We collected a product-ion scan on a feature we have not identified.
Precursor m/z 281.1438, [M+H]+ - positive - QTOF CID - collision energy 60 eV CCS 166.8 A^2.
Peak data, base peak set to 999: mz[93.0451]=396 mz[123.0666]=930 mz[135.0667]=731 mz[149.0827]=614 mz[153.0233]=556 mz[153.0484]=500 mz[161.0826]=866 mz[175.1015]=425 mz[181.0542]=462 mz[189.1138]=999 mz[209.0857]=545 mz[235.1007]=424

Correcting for [M+H]+, the parent compound comes out at 281.1438 - 1.0073 = 280.1365 Da.
Of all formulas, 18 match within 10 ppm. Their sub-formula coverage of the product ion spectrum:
C13H20N4OS +2.6 ppm, 100%
C12H22ClFN2O2 +4.1 ppm, 53%
C11H22FN2O3P +4.7 ppm, 72%
C15H21ClN2O +8.1 ppm, 58%
Assigned: C13H20N4OS; ppm error +2.6; rings + double bonds 6.
Top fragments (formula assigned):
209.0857 C9H13N4S+, loss of C4H8O
189.1138 C10H13N4+, loss of C3H8OS
181.0542 C7H9N4S+, loss of C6H12O
161.0826 C8H9N4+, loss of C5H12OS
149.0827 C7H9N4+, loss of C6H12OS
135.0667 C6H7N4+, loss of C7H14OS
123.0666 C5H7N4+, loss of C8H14OS
Proposed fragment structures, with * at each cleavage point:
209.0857 *CN(*)c1cc(N2CCSCC2)ncn1
Output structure OCC1CCCN1c1cc(N2CCSCC2)ncn1, formula C13H20N4OS.
